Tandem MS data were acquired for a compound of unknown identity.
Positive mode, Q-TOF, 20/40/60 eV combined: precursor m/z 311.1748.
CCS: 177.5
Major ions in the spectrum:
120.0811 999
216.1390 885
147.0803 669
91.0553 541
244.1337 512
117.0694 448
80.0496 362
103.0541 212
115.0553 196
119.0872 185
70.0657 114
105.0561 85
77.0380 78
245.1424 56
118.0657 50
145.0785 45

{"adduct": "[M+H]+", "neutral_mass": "310.1681", "precursor_ion": "C19H23N2O2+", "fragments": "216.1390 C14H18NO+, 147.0803 C10H11O+, 120.0811 C8H10N+", "diagnostic_ions": "91.0553 = benzyl/tropylium; 70.0657 = pyrrolinium (proline/pyrrolidine immonium)", "formula": "C19H22N2O2", "rdbe": "10", "groups": "amide; benzene ring; pyrrolidine", "smiles": "O=C(COc1ccc2c(c1)CCC2)N1CCCC1c1ccc[nH]1"}
